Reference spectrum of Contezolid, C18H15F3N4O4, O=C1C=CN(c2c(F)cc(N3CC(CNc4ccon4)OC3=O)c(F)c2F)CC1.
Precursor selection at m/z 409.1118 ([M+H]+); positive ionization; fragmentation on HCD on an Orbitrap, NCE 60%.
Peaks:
269.0529 : 54% C12H8F3N2O2+, 251.0424 : 49% C12H6F3N2O+, 243.0728 : 51%, 225.0630 : 50% C11H8F3N2+, 173.0318 : 56% C7H4F3N2+, 161.0316 : 54% C6H4F3N2+, 123.0548 : 100% C6H7N2O+, 97.0393 : 82% C4H5N2O+
